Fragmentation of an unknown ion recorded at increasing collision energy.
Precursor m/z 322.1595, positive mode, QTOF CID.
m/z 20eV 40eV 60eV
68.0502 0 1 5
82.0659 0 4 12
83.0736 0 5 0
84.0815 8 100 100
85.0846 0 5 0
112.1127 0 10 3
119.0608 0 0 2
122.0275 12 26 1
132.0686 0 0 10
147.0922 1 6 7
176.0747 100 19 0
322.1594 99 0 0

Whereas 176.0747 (C7H14NO2S+) is the most intense fragment under gentle conditions, 84.0815 (C5H10N+) prevails under harsh ones.
adduct: [M+H]+
fragments: 176.0747 C7H14NO2S+; 132.0686 C8H8N2+; 122.0275 C3H8NO2S+; 84.0815 C5H10N+; 82.0659 C5H8N+
formula: C16H23N3O2S
name: 1-[1-(ethanesulfonyl)piperidin-3-yl]-2-ethyl-1H-1,3-benzodiazole
smiles: CCc1nc2ccccc2n1C1CCCN(S(=O)(=O)CC)C1
